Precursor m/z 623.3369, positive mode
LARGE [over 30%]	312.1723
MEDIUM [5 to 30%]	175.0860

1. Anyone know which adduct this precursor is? [2M+H]+
2. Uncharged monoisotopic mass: 311.1634
3. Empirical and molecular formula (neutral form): C18H21N3O2
4. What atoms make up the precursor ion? C36H43N6O4+
5. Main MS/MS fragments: 312.1723 C18H22N3O2+, 175.0860 C10H11N2O+
6. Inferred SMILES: COc1cccc(C)c1NC(=O)c1ccc(N2CCCC2)nc1
7. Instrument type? Bruker timsTOF Pro 2
8. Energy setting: 40 eV
9. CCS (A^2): 253.4
